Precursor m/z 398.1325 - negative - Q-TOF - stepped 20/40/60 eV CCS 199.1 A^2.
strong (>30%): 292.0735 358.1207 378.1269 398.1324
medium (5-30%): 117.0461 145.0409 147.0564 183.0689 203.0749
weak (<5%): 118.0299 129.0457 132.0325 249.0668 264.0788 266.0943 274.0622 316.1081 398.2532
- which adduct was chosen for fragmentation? [M-H]-
- MolecularFormula: C21H19F2N3O3
- Precursor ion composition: C21H18F2N3O3-
- Assigned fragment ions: 378.1269 C21H17FN3O3-; 358.1207 C21H16N3O3-; 292.0735 C16H10N3O3-; 147.0564 C8H7N2O-; 145.0409 C8H5N2O-
- Tentative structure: O=C(c1ccc(NC(=O)C2(C(C)(F)F)CC2)cc1)N1CC(=O)Nc2ccccc21
